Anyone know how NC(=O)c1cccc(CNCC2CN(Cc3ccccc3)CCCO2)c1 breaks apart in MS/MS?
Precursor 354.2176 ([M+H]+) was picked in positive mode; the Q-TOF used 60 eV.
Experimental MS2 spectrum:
91.0547 100 C7H7+
134.0605 35 C8H8NO+
106.0657 11 C7H8N+
79.0544 4 C6H7+
77.0394 4 C6H5+
CCS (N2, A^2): 179.6
